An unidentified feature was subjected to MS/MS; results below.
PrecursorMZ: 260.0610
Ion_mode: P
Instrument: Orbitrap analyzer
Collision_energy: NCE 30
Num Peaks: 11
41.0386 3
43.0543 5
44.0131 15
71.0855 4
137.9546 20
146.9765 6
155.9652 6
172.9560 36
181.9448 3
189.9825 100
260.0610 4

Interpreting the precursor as [M+H]+ gives M = 260.0610 - 1.0073, i.e. 259.0537 Da.
Accurate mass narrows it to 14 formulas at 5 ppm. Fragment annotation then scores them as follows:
C6H12F2N3O4P +1.4 ppm, 32%
C12H15Cl2NO +2.5 ppm, 85%
C11H15ClNO2P +3.2 ppm, 85%
C7H17NO5S2 -4.2 ppm, 13%
C7H14FNO6S +4.4 ppm, 67%
Tie-break: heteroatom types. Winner C12H15Cl2NO (+2.5 ppm, RDBE 5); runner-up C11H15ClNO2P needs more element kinds.
Explained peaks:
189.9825 C7H6Cl2NO+, loss of C5H10
172.9560 C7H3Cl2O+, loss of C5H13N
146.9765 C6H5Cl2+, loss of C6H11NO
71.0855 C5H11+, loss of C7H5Cl2NO
44.0131 CH2NO+, loss of C11H14Cl2
43.0543 C3H7+, loss of C9H9Cl2NO
Substructures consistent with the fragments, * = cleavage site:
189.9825 *NC(=O)c1ccc(Cl)c(Cl)c1
172.9560 *C(=O)c1ccc(Cl)c(Cl)c1
146.9765 *c1ccc(Cl)c(Cl)c1
71.0855 *C(C)CCC
The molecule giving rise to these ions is C(=O)(NC(C)CCC)c1ccc(Cl)c(Cl)c1 (C12H15Cl2NO).
Into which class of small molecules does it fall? Benzene and substituted derivatives / Benzoic acids and derivatives
